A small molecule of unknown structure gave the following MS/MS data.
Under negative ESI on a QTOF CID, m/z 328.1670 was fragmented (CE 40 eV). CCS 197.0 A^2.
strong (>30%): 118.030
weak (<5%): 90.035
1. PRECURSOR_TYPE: [M-H]-
2. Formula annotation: C18H23N3O3
3. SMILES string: CCCC(=O)N1CCC(C(=O)NCc2noc3ccccc23)CC1
